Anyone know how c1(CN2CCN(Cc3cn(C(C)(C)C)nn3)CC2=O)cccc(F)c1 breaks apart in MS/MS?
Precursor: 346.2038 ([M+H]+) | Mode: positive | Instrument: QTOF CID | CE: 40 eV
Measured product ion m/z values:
data = {262.1458: (61, "C13H17FN5+"), 244.1244: 41, 221.1096: (86, "C12H14FN2O+"), 209.1089: (173, "C11H14FN2O+"), 193.1140: (217, "C11H14FN2+"), 181.1134: (59, "C10H14FN2+"), 179.0984: (26, "C10H12FN2+"), 166.1032: (74, "C10H13FN+"), 152.0874: (155, "C9H11FN+"), 150.0718: (60, "C9H9FN+"), 139.0982: (83, "C6H11N4+"), 138.0717: (41, "C8H9FN+"), 125.0809: (88, "C5H9N4+"), 123.0612: (28, "C8H8F+"), 111.0919: (31, "C6H11N2+"), 109.0453: (999, "C7H6F+"), 97.0764: (67, "C5H9N2+"), 83.0608: (79, "C4H7N2+"), 83.0295: 26, 80.0497: (26, "C5H6N+")}
CCS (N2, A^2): 184.4
